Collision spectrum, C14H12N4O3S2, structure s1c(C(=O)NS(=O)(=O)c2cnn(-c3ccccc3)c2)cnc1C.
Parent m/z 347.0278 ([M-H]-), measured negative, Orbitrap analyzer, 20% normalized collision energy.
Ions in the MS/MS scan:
mass/charge | INTENSITY | assignment
248.013 | 8 | C10H6N3O3S-
347.027 | 100 | C14H11N4O3S2-
